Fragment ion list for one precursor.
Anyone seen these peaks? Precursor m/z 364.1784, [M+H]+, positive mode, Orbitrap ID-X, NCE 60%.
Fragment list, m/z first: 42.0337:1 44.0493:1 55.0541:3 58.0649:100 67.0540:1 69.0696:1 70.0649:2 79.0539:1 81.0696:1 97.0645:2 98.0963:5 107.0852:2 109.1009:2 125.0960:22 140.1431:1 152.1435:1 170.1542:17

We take [M+H]+, so the intact neutral weighs 364.1784 - 1.0073 = 363.1711 Da.
Tolerance 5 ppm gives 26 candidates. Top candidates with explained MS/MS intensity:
C18H26N3O3P -0.2 ppm, 100%
C19H26ClN3O2 -0.6 ppm, 100%
C16H29NO6S -1.2 ppm, 100%
C17H22FN5O3 +1.3 ppm, 100%
C20H21N5O2 +4.4 ppm, 100%
While C19H26ClN3O2 and C20H21N5O2 explain an equal share of the peaks, the assignment goes to C19H26ClN3O2 (-0.6 ppm, RDBE 8).
Taking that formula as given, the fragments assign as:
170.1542 C10H20NO+, loss of C9H7ClN2O
125.0960 C8H13O+, loss of C11H14ClN3O
98.0963 C6H12N+, loss of C13H15ClN2O2
58.0649 C3H8N+, loss of C16H19ClN2O2
55.0541 C4H7+, loss of C15H20ClN3O2
Here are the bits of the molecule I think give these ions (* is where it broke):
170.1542 *CN1CCCC(CO)(C(C)C)C1
Verdict: C(Cc1nc(-c2cccc(Cl)c2)no1)N1CCCC(CO)(C(C)C)C1 (formula C19H26ClN3O2).
